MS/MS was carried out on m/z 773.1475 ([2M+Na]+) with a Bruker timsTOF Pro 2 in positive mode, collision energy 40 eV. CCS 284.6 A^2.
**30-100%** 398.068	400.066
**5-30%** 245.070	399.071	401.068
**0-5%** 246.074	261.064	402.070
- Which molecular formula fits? C18H15ClFN3O3
- Compound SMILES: CCC(Oc1ccccc1F)C(=O)Nc1nonc1-c1ccc(Cl)cc1
